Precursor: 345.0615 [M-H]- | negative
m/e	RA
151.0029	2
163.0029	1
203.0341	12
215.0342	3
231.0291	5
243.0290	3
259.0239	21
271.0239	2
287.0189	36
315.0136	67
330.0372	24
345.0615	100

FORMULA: C17H14O8
FRAGMENTS: 330.0372 C16H10O8-; 315.0136 C15H7O8-; 287.0189 C14H7O7-
CLASS: Flavonoids
GROUPS: phenol, methoxy, benzene ring
SMILES: COc1cc(-c2oc3cc(O)cc(O)c3c(=O)c2O)cc(OC)c1O
NAME: Syringetin
INSTRUMENT: Orbitrap ID-X
COLLISION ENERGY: NCE 20/45/60 merged
